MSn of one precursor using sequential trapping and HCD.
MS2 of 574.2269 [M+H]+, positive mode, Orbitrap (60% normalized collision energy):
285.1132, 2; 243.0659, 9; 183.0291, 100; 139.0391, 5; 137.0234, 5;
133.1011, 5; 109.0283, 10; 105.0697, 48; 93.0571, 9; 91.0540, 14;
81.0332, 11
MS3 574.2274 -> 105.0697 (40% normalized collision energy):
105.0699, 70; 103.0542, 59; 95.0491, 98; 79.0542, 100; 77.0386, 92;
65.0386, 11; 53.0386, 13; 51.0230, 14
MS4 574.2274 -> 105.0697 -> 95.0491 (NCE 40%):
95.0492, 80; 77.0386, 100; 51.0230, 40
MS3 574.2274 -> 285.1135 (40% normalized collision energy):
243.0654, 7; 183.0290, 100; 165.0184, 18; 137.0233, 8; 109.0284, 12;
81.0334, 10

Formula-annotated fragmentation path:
C33H36NO6S+ -(C25H27NO6S)-> C8H9+
C33H36NO6S+ -(C16H19NO2S)-> C17H17O4+
Formula	C33H35NO6S
Smiles	CC(C)c1ccccc1Cc1cc(C(=O)Nc2ccc(S(=O)(=O)c3ccccc3C(C)(C)C)cc2)c(O)c(O)c1O
Name	TW-37
